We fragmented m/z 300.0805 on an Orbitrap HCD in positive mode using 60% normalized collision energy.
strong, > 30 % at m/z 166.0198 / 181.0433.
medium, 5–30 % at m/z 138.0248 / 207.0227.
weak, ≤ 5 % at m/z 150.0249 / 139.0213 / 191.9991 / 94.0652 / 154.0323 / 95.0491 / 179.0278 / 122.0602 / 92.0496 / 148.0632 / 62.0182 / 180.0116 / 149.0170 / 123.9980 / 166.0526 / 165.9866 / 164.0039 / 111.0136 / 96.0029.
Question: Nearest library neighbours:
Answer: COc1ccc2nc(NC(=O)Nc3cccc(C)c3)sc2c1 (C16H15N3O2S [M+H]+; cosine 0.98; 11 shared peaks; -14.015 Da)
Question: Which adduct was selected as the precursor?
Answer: [M+H]+
Question: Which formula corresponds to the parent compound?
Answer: C15H13N3O2S
Question: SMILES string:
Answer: COc1ccc2nc(NC(=O)Nc3ccccc3)sc2c1
Question: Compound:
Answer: Frentizole
